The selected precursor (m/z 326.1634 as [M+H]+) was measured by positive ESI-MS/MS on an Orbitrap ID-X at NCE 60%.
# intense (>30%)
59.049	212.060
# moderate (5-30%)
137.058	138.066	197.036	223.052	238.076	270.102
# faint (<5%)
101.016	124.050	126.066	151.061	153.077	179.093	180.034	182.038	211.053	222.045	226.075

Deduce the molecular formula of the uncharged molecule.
C14H23N5O2S
Candidate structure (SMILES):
CCC(C)Sc1nnc(-c2cn(C)nc2OC)n1CCOC
